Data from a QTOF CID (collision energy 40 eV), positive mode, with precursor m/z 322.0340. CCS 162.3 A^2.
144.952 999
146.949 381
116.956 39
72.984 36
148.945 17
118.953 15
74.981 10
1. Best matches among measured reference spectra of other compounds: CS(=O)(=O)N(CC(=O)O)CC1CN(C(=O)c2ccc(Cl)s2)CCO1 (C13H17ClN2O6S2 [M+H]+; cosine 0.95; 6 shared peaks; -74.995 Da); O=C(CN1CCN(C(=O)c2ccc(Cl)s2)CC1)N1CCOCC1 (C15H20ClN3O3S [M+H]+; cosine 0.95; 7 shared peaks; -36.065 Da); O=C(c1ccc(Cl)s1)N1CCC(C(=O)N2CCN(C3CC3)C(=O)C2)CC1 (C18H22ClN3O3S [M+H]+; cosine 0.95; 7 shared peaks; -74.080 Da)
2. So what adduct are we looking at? [M+H]+
3. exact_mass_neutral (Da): 321.0260
4. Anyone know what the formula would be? C12H16ClNO3S2
5. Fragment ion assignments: 144.952 C5H2ClOS+, 116.956 C4H2ClS+
6. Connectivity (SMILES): CC(CS(C)(=O)=O)N(C(=O)c1ccc(Cl)s1)C1CC1
